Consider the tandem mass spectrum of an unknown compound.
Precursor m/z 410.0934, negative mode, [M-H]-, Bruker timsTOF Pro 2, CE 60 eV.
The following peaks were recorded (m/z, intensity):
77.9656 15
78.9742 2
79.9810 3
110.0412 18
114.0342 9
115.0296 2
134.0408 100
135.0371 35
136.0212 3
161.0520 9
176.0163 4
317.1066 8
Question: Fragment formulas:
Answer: 317.1066 C15H14FN4O3-; 161.0520 C9H6FN2-; 77.9656 NO2S-
Question: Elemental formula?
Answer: C16H18FN5O5S
Question: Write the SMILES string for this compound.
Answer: COc1cc(=O)c(C(=O)N2CCN(S(N)(=O)=O)CC2)nn1-c1ccc(F)cc1
